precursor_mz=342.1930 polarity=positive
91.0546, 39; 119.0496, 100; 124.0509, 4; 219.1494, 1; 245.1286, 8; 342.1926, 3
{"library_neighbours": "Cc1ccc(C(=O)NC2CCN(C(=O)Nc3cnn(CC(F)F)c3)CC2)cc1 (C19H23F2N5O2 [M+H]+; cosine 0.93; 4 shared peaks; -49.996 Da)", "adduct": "[M+H]+", "formula": "C18H23N5O2", "smiles": "Cc1ccccc1C(=O)NC1CCN(C(=O)Nc2cnn(C)c2)CC1", "instrument": "Bruker timsTOF Pro 2", "collision_energy": "stepped 20/40/60 eV", "ccs": "185.5"}
